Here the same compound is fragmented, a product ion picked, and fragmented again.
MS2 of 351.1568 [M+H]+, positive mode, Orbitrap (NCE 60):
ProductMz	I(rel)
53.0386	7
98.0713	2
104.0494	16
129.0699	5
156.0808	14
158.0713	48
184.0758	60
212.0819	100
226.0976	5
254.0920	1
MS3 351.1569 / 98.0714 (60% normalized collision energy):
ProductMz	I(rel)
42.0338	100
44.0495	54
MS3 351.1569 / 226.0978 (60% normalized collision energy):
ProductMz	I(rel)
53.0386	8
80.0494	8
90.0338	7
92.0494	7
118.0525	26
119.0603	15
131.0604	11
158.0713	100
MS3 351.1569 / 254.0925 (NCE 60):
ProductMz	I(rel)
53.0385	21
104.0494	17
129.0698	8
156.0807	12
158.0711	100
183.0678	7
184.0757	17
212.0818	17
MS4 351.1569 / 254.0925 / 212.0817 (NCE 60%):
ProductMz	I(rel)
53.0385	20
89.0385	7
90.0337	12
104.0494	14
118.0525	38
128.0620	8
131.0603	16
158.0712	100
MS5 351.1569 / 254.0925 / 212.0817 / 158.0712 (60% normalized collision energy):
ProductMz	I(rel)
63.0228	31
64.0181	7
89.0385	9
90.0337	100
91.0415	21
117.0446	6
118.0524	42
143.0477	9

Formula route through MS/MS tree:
C18H19N6O2+, minus C14H11N3O2 gives C4H8N3+
C18H19N6O2+, minus C5H7N3O gives C13H12N3O+
C18H19N6O2+, minus C4H7N3 gives C14H12N3O2+, minus C2H2O gives C12H10N3O+, minus C3H2O gives C9H8N3+
Q: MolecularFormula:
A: C18H18N6O2
Q: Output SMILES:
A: c1cccc2[nH]n3c(=O)c(CCC(=O)Nc4cnn(C)c4)c(C)nc3c12
Q: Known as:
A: EiM08-38283
